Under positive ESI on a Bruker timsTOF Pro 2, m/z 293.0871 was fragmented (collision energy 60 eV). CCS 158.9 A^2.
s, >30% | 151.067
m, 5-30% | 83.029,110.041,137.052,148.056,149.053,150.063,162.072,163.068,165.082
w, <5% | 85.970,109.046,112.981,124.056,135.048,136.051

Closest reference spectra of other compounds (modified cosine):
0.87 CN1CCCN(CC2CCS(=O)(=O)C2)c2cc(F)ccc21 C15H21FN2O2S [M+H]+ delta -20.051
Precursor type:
[M+H]+
Give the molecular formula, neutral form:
C13H13FN4OS
Q: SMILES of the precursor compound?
C(=O)(c1cnsn1)N1CCCN(C)c2ccc(F)cc21
